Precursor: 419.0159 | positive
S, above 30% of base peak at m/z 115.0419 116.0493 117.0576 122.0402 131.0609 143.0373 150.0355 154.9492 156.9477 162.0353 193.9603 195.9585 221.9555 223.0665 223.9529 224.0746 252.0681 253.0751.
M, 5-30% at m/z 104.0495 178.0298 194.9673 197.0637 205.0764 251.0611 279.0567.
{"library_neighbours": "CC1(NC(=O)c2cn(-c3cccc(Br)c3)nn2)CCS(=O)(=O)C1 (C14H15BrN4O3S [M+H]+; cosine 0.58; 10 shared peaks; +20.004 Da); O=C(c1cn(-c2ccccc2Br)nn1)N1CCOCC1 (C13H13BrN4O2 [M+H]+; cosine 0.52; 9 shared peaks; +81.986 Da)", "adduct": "[M+H]+", "formula": "C17H12BrFN4O3", "fragments": "178.0298 C9H5FNO2+, 154.9492 C6H4Br+, 150.0355 C8H5FNO+, 122.0402 C7H5FN+, 104.0495 C7H6N+", "groups": "ester; amide; methoxy; benzene ring; aryl fluoride; aryl bromide", "smiles": "COC(=O)c1cc(NC(=O)c2cn(-c3ccccc3Br)nn2)ccc1F", "instrument": "Bruker timsTOF Pro 2", "collision_energy": "60 eV", "ccs": "181.1"}
